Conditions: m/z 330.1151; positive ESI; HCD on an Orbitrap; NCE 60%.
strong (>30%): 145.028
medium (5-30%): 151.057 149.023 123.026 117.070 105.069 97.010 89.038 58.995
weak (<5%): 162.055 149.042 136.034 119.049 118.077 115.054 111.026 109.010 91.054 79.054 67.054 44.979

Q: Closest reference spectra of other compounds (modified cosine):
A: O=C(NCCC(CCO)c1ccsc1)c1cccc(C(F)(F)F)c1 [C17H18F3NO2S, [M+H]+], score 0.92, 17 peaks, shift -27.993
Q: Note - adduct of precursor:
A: [M+H]+
Q: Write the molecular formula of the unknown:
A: C18H19NO3S
Q: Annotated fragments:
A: 145.028 C9H5O2+; 123.026 C7H7S+; 97.010 C5H5S+
Q: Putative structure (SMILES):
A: c12ccccc1cc(C(=O)NCCC(CCO)c1cccs1)o2
